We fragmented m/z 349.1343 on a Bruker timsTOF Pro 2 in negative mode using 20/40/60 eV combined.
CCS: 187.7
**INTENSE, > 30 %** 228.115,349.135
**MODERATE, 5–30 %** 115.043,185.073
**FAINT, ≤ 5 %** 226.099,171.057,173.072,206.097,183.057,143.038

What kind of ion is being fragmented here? [M-H]-. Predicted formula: C16H22N4O3S. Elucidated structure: CC(C)NS(=O)(=O)N1CCN(C(=O)c2ccc3[nH]ccc3c2)CC1.
